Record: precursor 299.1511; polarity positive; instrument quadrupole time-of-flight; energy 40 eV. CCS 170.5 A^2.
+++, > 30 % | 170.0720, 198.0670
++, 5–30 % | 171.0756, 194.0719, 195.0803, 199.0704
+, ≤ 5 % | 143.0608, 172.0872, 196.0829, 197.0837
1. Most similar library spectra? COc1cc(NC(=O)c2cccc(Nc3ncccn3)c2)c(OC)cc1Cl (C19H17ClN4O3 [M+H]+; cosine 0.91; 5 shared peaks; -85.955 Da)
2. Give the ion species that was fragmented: [M+H]+
3. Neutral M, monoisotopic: 298.1430
4. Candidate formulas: C11H21F3N4S (-0.3 ppm), C16H18N4O2 (+2.8 ppm), C9H15FN10O (+8.0 ppm), C13H22N4O2S (-8.5 ppm); 28 CHNOPSFCl formulas within 10 ppm
5. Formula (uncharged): C16H18N4O2
6. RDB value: 10
7. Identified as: N-[(3-methyloxetan-3-yl)methyl]-3-[(pyrimidin-2-yl)amino]benzamide
8. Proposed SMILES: CC1(CNC(=O)c2cccc(Nc3ncccn3)c2)COC1
